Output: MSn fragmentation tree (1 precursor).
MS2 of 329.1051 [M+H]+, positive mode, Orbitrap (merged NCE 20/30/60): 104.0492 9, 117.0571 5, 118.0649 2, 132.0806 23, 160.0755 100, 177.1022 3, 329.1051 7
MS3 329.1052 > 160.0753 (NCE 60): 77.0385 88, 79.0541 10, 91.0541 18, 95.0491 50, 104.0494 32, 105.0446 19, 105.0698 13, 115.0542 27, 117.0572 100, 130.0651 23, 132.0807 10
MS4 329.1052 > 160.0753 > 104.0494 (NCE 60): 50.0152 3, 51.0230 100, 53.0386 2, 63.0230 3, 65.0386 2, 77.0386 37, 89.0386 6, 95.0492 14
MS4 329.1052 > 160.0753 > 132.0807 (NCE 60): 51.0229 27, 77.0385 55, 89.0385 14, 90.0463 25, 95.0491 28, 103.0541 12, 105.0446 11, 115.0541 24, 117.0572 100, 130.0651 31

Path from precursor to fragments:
C18H18ClN2O2+ -(C8H8ClNO)-> C10H10NO+ -(C3H4O)-> C7H6N+
C18H18ClN2O2+ -(C8H8ClNO)-> C10H10NO+ -(CO)-> C9H10N+
1. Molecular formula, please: C18H17ClN2O2
2. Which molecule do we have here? 2-(4-chlorophenyl)-N-(5-oxo-1-phenylpyrrolidin-3-yl)acetamide
3. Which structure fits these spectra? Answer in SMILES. O=C(Cc1ccc(Cl)cc1)NC1CC(=O)N(c2ccccc2)C1
